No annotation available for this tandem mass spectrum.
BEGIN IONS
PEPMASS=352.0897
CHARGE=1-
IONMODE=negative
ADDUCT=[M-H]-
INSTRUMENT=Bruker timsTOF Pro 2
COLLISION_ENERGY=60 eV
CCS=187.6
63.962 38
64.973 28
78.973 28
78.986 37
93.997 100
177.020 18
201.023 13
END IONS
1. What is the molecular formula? C16H20ClN3O2S
2. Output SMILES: CS(=O)(=O)NCC1CCCN(c2ccnc3ccc(Cl)cc23)C1
